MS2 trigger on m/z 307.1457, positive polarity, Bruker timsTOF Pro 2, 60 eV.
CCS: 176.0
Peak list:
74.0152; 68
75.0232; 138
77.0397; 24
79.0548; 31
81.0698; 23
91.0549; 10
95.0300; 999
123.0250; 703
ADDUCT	[M+H]+
PRECURSOR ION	C16H20FN2O3+
FORMULA	C16H19FN2O3
RDBE	8
SMILES	O=C(NCC(=O)N1CC2(CCOCC2)C1)c1cccc(F)c1
